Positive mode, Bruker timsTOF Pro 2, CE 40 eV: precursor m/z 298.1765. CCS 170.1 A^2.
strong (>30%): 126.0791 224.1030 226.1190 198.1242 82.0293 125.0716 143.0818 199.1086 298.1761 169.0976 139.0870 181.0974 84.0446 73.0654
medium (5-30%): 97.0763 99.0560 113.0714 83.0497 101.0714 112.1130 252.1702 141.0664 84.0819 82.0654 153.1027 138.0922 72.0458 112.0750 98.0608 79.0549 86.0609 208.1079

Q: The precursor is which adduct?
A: [M+H]+
Q: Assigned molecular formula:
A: C14H23N3O4
Q: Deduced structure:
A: CC(C)c1nnc(COC2CN(C(=O)C(O)C(C)C)C2)o1
